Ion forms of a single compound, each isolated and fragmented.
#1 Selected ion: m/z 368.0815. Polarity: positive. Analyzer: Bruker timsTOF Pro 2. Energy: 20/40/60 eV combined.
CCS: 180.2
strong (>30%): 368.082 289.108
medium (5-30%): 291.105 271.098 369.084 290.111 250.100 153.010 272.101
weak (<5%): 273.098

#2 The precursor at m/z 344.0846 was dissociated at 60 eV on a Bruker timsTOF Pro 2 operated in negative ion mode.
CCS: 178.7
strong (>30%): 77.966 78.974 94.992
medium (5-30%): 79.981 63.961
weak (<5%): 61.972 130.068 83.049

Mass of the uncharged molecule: 345.0923 from 368.0815 as [M+Na]+, 345.0919 from 344.0846 as [M-H]-.
- Chemical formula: C14H20ClN3O3S
- What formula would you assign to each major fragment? from the [M-H]- precursor, 94.992 H3N2O2S-; 79.981 H2NO2S-; 78.974 HNO2S-; 77.966 NO2S-; 63.961 O2S-
- Suggested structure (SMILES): Cc1ccc(C(=O)N2CCCCC2CNS(N)(=O)=O)c(Cl)c1
